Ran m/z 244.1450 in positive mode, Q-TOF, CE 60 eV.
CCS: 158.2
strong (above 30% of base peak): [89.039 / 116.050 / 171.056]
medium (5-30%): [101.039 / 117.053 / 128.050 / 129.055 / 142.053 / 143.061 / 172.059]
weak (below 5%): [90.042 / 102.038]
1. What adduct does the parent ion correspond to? [M+H]+
2. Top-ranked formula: C14H17N3O
3. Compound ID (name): 3,3-diethyl-1-(quinolin-3-yl)urea
4. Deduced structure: CCN(CC)C(=O)Nc1cnc2ccccc2c1
